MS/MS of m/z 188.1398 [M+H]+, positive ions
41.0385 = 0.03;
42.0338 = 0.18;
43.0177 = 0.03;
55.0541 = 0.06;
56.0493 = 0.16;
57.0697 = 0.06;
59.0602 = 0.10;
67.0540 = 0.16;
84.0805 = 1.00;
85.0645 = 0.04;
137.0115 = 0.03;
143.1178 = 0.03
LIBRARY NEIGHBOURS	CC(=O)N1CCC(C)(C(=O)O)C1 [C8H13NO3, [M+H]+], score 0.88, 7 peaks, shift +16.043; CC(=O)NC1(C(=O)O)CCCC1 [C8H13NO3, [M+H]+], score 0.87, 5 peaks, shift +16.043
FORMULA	C8H17N3O2
CLASS	Carboxylic acids and derivatives / Amino acids, peptides, and analogues
SMILES	CC(N)=NCCCCC(N)C(=O)O
INSTRUMENT	Orbitrap ID-X
COLLISION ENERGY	NCE 60
